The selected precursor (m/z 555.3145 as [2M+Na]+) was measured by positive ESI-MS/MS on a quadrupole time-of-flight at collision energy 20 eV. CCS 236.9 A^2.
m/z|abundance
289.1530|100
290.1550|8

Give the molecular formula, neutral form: C14H22N2O3
Assign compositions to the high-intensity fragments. 289.1530 C14H22N2NaO3+
